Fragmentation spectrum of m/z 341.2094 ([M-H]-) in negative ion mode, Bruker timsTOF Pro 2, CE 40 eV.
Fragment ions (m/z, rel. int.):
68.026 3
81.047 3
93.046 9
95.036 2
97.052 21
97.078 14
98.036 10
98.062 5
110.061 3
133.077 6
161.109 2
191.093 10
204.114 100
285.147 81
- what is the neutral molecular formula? C18H26N6O
- What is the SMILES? CC1CN(c2ccccn2)CC1C(=O)NCc1ncnn1C(C)(C)C
